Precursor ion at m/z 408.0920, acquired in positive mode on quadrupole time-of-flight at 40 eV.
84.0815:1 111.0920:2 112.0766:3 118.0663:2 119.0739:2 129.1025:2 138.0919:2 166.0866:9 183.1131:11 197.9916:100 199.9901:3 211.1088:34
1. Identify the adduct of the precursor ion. [M+H]+
2. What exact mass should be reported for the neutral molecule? 407.0845
3. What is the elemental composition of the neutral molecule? C18H22BrN3O3
4. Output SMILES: Cc1cc(N2CC(C(=O)N3CCC(C(N)=O)CC3)CC2=O)ccc1Br
5. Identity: 1-[1-(4-bromo-3-methylphenyl)-5-oxopyrrolidine-3-carbonyl]piperidine-4-carboxamide
